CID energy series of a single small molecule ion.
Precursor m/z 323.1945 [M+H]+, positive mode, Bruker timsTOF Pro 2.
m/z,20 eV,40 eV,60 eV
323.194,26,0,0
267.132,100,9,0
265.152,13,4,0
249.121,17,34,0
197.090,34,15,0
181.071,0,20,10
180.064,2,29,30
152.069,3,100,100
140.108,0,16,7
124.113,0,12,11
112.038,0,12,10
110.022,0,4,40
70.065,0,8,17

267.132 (C11H18F3N2O2+) dominates at low energy and 152.069 (C6H9F3N+) at high energy.
Q: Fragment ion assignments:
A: 267.132 C11H18F3N2O2+, 265.152 C12H20F3N2O+, 249.121 C11H16F3N2O+, 197.090 C7H12F3N2O+, 181.071 C7H10F3NO+, 180.064 C7H9F3NO+, 152.069 C6H9F3N+, 140.108 C8H14NO+
Q: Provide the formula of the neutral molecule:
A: C15H25F3N2O2
Q: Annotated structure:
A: CC1(C)OC(C)(C)CC1NC1CCCN(CC(F)(F)F)C1=O
Q: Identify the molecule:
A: 3-[(2,2,5,5-tetramethyloxolan-3-yl)amino]-1-(2,2,2-trifluoroethyl)piperidin-2-one
